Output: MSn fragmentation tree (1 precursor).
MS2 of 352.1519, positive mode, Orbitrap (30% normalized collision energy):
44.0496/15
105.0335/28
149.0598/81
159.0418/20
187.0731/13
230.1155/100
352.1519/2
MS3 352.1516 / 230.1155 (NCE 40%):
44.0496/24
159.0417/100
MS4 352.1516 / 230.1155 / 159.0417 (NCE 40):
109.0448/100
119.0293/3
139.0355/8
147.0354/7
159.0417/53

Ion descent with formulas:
C19H21F3NO2+, minus C7H6O2 gives C12H15F3N+, minus C4H9N gives C8H6F3+
Question: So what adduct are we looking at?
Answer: [M+H]+
Question: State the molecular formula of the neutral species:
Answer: C19H20F3NO2
Question: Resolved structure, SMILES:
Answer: CC(Cc1cccc(C(F)(F)F)c1)NCCOC(=O)c1ccccc1
Question: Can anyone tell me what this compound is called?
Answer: benfluorex
